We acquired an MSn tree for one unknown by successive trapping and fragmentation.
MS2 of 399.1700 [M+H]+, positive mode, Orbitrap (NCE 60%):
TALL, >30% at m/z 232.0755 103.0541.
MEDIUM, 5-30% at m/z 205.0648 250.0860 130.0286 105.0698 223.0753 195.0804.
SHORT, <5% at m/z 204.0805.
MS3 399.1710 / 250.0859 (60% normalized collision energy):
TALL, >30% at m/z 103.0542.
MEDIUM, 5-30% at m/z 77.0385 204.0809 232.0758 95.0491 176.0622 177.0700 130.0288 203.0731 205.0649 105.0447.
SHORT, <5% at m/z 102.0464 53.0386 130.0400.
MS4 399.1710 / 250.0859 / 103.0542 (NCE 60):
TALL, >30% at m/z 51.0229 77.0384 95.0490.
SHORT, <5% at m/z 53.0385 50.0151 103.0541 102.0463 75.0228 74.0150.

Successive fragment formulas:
C25H23N2O3+, minus C9H11NO gives C16H12NO2+, minus C8H5NO2 gives C8H7+
{"formula": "C25H22N2O3", "smiles": "C(Cc1ccccc1)(C(=O)NCCc1ccccc1)N1C(=O)c2ccccc2C1=O"}
